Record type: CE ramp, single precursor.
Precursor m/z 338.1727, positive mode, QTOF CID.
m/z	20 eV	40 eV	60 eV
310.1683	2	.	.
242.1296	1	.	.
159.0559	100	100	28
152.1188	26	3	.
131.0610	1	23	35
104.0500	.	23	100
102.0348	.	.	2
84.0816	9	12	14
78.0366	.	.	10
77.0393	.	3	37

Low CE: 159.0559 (C9H7N2O+) most intense. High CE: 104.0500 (C7H6N+) most intense.
Which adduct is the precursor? [M+H]+. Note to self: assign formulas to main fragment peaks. 159.0559 C9H7N2O+, 152.1188 C8H14N3+, 131.0610 C8H7N2+, 104.0500 C7H6N+, 84.0816 C5H10N+, 77.0393 C6H5+. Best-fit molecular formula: C17H19N7O. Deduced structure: Cc1cc(C(=O)N2CCCC(n3cccn3)C2)ccc1-n1cnnn1.
